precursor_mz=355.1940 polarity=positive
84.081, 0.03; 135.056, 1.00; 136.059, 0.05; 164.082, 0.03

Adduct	[M+H]+
Formula	C20H23FN4O
Fragments	135.056 C7H7N2O+, 84.081 C5H10N+
Smiles	O=C(c1n[nH]c2c1CCC2)N1CCC(N2CCc3cc(F)ccc32)CC1
Instrument	Bruker timsTOF Pro 2
Collision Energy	40 eV
Ccs	184.4
